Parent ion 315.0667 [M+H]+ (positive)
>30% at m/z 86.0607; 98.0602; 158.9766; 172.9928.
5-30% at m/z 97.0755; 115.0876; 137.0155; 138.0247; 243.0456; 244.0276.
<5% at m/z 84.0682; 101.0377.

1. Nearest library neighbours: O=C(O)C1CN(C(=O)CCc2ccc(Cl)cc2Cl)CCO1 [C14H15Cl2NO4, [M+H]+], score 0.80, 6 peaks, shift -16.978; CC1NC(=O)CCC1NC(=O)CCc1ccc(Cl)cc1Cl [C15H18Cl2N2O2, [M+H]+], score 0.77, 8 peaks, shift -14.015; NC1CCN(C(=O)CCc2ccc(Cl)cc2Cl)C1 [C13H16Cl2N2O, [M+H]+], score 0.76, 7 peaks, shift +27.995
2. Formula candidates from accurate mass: C8H13F2N4O5P (+0.8 ppm), C14H16Cl2N2O2 (+1.7 ppm), C17H12ClFN2O (-8.9 ppm); 82 CHNOPSFCl formulas within 10 ppm
3. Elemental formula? C14H16Cl2N2O2
4. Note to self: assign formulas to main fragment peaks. 172.9928 C8H7Cl2+; 158.9766 C7H5Cl2+; 137.0155 C8H6Cl+; 98.0602 C5H8NO+; 86.0607 C4H8NO+
5. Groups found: amide; lactam; benzene ring; aryl chloride
6. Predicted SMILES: O=C1CCN(C(=O)CCc2ccc(Cl)cc2Cl)CCN1
7. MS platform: Bruker timsTOF Pro 2
8. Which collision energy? 40 eV
9. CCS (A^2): 164.7
